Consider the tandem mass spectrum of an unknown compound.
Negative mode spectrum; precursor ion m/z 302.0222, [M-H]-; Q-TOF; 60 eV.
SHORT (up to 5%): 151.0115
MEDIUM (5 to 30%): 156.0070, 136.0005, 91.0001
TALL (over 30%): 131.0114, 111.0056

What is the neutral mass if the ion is [M-H]-? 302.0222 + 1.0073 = 303.0295 Da.
formula_candidates=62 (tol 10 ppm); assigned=C11H8F3N3O2S; error=+1.8 ppm; rdbe=8
Given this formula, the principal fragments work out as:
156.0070 C7HF3N-, loss of C4H6N2O2S
131.0114 C6H2F3-, loss of C5H5N3O2S
111.0056 C6HF2-, loss of C5H6FN3O2S
Structural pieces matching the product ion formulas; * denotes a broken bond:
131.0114 *c1cc(F)c(F)cc1F
Hence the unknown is n1c(COC)nsc1NC(=O)c1cc(F)c(F)cc1F, corresponding to C11H8F3N3O2S.
